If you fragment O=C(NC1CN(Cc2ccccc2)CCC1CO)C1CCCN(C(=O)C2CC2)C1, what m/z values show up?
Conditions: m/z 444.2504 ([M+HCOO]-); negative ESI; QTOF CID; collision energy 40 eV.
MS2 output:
# mz Height annotation
84.046 0.02 C4H6NO-
110.062 0.05 C6H8NO-
195.115 0.03 C10H15N2O2-
301.192 1.00 C18H25N2O2-
313.192 0.41 C19H25N2O2-
398.244 0.54 C23H32N3O3-
CCS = 216.4
